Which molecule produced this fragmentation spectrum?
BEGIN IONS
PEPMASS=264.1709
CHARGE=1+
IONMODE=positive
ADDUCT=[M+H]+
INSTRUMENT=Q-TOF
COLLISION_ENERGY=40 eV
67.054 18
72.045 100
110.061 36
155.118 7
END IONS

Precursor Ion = C14H22N3O2+
Fragments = 110.061 C6H8NO+, 72.045 C3H6NO+, 67.054 C5H7+
Formula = C14H21N3O2
Smiles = Cc1ccc(OC2CCN(C(=O)N(C)C)CC2)nc1
Name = N,N-dimethyl-4-[(5-methylpyridin-2-yl)oxy]piperidine-1-carboxamide
